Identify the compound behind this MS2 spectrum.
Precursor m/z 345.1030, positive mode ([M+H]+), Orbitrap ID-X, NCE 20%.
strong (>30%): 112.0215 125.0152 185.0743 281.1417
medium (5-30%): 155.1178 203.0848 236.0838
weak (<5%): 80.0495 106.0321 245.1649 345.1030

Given [M+H]+, one obtains M = 345.1030 - 1.0073 = 344.0957 Da.
Mass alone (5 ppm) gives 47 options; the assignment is C15H21ClN2O3S, error -1.2 ppm, RDBE 6.
Proposed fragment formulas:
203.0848 C8H15N2O2S+, loss of C7H7ClO
185.0743 C8H13N2OS+, loss of C7H9ClO2
155.1178 C8H15N2O+, loss of C7H7ClO2S
125.0152 C7H6Cl+, loss of C8H16N2O3S; chlorobenzyl
112.0215 C5H6NS+, loss of C10H16ClNO3
Proposed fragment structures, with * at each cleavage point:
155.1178 *N1CCC(C(=O)N(C)C)CC1
125.0152 *Cc1ccc(Cl)cc1
Confirmed: CN(C)C(=O)C1CCN(S(=O)(=O)Cc2ccc(Cl)cc2)CC1 (C15H21ClN2O3S).
Chemical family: Organoheterocyclic compounds > Piperidines > Piperidinecarboxylic acids and derivatives
